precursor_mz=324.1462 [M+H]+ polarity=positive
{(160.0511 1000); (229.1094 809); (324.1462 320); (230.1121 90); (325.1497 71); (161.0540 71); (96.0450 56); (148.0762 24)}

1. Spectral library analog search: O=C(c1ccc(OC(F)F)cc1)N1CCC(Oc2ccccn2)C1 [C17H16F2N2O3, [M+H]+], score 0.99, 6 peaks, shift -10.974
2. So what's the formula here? C17H17N5O2
3. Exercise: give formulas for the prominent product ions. 229.1094 C12H13N4O+, 160.0511 C8H6N3O+, 96.0450 C5H6NO+
4. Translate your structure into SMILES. Cn1ncc2cc(C(=O)N3CCC(Oc4ccccn4)C3)cnc21
5. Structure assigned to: 2-[(1-{1-methyl-1H-pyrazolo[3,4-b]pyridine-5-carbonyl}pyrrolidin-3-yl)oxy]pyridine
6. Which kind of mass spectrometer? Bruker timsTOF Pro 2
7. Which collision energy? 20 eV
8. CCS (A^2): 175.0
